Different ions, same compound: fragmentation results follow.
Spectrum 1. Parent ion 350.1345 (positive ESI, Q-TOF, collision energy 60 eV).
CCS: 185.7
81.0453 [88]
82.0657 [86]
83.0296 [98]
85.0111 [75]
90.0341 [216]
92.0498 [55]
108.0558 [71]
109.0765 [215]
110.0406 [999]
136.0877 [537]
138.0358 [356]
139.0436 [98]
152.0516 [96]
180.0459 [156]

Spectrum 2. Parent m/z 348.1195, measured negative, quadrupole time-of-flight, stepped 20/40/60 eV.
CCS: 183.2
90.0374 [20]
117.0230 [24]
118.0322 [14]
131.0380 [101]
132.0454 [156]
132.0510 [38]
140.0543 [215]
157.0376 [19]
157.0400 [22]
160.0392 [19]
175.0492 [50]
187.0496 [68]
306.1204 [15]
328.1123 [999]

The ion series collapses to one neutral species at 349.1272 from 350.1345 as [M+H]+, 349.1268 from 348.1195 as [M-H]-.
{"formula": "C17H20FN3O2S", "fragments": "from the [M+H]+ precursor, 180.0459 C9H7FNO2+, 139.0436 C7H6FNO+, 138.0358 C7H5FNO+, 110.0406 C6H5FN+, 90.0341 C6H4N+", "smiles": "CC(=O)Nc1cc(C(=O)NCCc2csc(C(C)C)n2)ccc1F", "name": "3-acetamido-4-fluoro-N-{2-[2-(propan-2-yl)-1,3-thiazol-4-yl]ethyl}benzamide"}
